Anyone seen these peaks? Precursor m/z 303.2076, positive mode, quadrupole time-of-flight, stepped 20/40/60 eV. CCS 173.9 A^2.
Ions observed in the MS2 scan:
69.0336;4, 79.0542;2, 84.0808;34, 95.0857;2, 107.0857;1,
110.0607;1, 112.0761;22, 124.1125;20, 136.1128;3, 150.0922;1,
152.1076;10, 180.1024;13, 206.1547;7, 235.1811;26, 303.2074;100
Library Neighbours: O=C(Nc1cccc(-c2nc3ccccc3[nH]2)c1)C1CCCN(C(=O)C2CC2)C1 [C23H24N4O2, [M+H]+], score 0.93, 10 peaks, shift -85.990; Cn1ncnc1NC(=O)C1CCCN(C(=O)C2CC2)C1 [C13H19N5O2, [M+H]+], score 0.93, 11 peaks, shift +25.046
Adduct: [M+H]+
Neutral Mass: 302.1994
Candidate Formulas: C15H27FN2O3 (-0.8 ppm), C18H26N2O2 (+3.0 ppm), C15H27F5 (-9.8 ppm); 12 CHNOPSFCl formulas within 10 ppm
Formula: C18H26N2O2
Precursor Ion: C18H27N2O2+
Smiles: O=C(C1CC1)N1CCCC(C(=O)N2CC3CC=CCC3C2)C1
